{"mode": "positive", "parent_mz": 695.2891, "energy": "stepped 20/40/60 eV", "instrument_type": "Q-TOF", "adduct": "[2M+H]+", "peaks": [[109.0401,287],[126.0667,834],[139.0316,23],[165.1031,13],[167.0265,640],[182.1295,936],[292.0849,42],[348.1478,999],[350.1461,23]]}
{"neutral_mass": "347.1401", "formula": "C18H22ClN3O2", "precursor_ion": "C36H45Cl2N6O4+", "fragments": "348.1478 C18H23ClN3O2+, 182.1295 C9H16N3O+, 167.0265 C9H8ClO+, 126.0667 C5H8N3O+, 109.0401 C5H5N2O+", "rdbe": "9", "smiles": "CC(C)(C)n1nc(C(=O)NC2CCOc3c(Cl)cccc32)cc1C"}
